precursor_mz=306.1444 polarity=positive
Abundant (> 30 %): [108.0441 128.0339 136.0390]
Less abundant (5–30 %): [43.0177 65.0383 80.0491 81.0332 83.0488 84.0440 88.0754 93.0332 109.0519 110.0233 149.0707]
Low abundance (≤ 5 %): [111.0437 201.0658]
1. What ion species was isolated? [M+H]+
2. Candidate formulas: C15H19N3O4 (-1.4 ppm), C9H20N7O3P (+2.0 ppm), C10H22F3N3O2S (-4.5 ppm); 13 CHNOPSFCl formulas within 5 ppm
3. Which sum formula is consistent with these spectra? C15H19N3O4
4. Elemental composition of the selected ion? C15H20N3O4+
5. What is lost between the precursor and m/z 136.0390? C8H14N2O2
6. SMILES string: Cc1cc(C(=O)NCC(c2ccco2)N2CCOCC2)no1
7. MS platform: Orbitrap ID-X
8. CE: 60% (normalized)
